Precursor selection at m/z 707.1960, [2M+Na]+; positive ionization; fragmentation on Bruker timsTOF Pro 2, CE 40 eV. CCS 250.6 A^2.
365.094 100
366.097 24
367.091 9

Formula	C18H18N2O3S
Precursor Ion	C36H36N4NaO6S2+
Rdbe	11
